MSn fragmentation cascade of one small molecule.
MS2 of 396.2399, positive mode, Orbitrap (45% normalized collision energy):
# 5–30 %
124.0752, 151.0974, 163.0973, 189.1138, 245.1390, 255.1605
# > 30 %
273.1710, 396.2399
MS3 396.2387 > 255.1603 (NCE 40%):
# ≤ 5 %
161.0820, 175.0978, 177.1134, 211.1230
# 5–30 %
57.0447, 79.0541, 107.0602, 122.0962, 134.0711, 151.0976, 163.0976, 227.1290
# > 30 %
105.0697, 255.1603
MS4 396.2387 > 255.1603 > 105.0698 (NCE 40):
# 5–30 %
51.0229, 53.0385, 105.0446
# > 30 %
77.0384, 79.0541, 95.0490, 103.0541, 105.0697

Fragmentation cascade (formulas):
C22H30N5O2+ -(C7H11NO2)-> C15H19N4+ -(C7H10N4)-> C8H9+
Q: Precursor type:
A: [M+H]+
Q: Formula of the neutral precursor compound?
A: C22H29N5O2
Q: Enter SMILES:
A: COc1cccc(NC(=O)CCC2CCN(c3cc(NC4CC4)ncn3)CC2)c1
